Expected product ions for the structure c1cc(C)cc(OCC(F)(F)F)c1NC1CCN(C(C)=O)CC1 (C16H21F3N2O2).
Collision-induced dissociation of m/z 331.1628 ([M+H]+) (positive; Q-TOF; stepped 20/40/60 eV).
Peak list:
    84.0808 [1.000]
    126.0917 [0.875]
    331.1627 [0.383]
    218.0792 [0.376]
    206.0792 [0.053]
    72.0445 [0.049]
    134.0604 [0.034]
    123.0682 [0.032]
